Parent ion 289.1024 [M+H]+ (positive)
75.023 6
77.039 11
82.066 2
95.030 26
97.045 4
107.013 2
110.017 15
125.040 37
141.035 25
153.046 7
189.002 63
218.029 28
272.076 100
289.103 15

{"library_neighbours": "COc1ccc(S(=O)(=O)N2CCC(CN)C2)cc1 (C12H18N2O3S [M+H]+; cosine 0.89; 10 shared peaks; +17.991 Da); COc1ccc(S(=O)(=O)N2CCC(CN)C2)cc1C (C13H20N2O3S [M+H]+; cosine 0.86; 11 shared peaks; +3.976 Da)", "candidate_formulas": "C11H16N2O7 (-2.2 ppm), C12H17FN2O3S (+2.5 ppm), C15H13F5 (+4.8 ppm); 43 CHNOPSFCl formulas within 10 ppm", "formula": "C12H17FN2O3S", "precursor_ion": "C12H18FN2O3S+", "diagnostic_ions": "77.039 = phenyl", "groups": "methoxy, primary amine, sulfonamide, benzene ring, piperidine, aryl fluoride", "smiles": "COc1ccc(S(=O)(=O)N2CCCC(N)C2)cc1F", "instrument": "Bruker timsTOF Pro 2", "collision_energy": "stepped 20/40/60 eV", "ccs": "166.8"}
